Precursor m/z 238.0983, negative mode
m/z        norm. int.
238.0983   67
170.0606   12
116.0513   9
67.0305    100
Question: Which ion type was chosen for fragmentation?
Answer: [M-H]-
Question: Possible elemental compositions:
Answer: C14H13N3O (-1.2 ppm), C7H10FN9 (+5.3 ppm), C7H18N3O4P (+8.7 ppm); 10 CHNOPSFCl formulas within 10 ppm
Question: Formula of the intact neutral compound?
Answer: C14H13N3O
Question: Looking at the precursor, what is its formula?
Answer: C14H12N3O-
Question: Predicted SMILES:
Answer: C#Cc1cccc(NC(=O)CCn2cccn2)c1
Question: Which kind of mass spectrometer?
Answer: Bruker timsTOF Pro 2
Question: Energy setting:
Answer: 20/40/60 eV combined
Question: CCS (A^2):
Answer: 157.9
